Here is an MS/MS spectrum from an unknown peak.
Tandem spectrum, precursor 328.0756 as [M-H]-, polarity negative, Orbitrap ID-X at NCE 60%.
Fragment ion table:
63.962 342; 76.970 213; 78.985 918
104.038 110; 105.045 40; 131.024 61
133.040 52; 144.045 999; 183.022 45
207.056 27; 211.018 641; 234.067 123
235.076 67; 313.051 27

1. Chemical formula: C16H15N3O3S
2. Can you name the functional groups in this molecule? aniline nitrogen, sulfonamide, benzene ring
3. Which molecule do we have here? N-[4-(4-methyl-1-oxophthalazin-2(1H)-yl)phenyl]methanesulfonamide
4. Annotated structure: Cc1nn(-c2ccc(NS(C)(=O)=O)cc2)c(=O)c2ccccc12
